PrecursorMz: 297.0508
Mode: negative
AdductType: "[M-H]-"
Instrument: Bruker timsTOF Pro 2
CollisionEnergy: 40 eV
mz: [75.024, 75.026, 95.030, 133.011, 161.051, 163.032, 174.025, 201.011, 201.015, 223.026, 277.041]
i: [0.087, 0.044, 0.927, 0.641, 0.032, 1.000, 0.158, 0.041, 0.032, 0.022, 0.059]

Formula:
C16H11FN2OS
Annotated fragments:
201.011 C10H5N2OS-, 174.025 C9H6N2S-, 95.030 C6H4F-, 75.024 C6H3-
Molecular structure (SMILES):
O=C(Nc1nc(-c2ccccc2)cs1)c1ccccc1F
